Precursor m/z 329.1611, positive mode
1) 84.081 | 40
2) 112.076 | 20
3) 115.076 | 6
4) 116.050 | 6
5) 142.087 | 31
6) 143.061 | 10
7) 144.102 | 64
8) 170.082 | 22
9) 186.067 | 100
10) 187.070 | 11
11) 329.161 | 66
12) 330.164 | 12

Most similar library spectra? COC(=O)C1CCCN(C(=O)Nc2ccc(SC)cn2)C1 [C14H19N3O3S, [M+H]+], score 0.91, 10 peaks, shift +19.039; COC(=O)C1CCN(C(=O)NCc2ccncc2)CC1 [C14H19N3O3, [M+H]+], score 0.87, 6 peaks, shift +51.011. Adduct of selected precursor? [M+H]+. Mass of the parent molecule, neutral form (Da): 328.1535. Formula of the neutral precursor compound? C17H20N4O3. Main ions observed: 186.067 C10H8N3O+, 170.082 C8H12NO3+, 144.102 C7H14NO2+, 143.061 C9H7N2+, 142.087 C7H12NO2+, 115.076 C6H11O2+, 112.076 C6H10NO+, 84.081 C5H10N+. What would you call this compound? methyl 1-[(1-phenyl-1H-pyrazol-3-yl)carbamoyl]piperidine-3-carboxylate. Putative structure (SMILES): COC(=O)C1CCCN(C(=O)Nc2ccn(-c3ccccc3)n2)C1. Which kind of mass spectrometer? Bruker timsTOF Pro 2. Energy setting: 20/40/60 eV combined. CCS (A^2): 179.4.
